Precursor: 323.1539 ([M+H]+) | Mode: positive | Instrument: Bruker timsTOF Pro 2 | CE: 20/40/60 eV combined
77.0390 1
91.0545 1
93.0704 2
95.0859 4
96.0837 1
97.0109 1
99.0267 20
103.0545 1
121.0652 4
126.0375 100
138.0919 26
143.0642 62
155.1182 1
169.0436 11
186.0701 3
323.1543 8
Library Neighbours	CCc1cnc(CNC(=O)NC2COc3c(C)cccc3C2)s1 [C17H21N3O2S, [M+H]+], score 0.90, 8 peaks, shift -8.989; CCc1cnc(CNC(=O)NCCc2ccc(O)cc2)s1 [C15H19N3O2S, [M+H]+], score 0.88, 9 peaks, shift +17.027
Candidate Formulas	C15H22N4O2S (+0.9 ppm), C13H27N2O3PS (-4.3 ppm), C11H22N4O7 (-6.9 ppm), C12H24Cl2N6 (+8.3 ppm), C8H22F3N6O2P (-8.6 ppm); 38 CHNOPSFCl formulas within 10 ppm
Formula	C15H22N4O2S
Fragments	143.0642 C6H11N2S+, 138.0919 C8H12NO+, 126.0375 C6H8NS+
Smiles	CCc1cnc(CNC(=O)NC23CCCCC2NC(=O)C3)s1
